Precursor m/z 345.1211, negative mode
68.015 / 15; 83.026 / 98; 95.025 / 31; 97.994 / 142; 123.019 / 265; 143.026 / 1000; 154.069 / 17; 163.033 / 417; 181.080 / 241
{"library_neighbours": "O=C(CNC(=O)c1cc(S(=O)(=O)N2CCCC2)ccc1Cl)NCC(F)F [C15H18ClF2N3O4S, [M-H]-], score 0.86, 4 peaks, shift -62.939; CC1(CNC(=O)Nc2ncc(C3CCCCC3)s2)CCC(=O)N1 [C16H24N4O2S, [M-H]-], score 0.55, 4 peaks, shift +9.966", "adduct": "[M-H]-", "formula": "C14H20F2N4O2S", "smiles": "O=C(CNC(=O)Nc1ncc(C2CCCCC2)s1)NCC(F)F", "instrument": "Bruker timsTOF Pro 2", "collision_energy": "40 eV", "ccs": "185.0"}
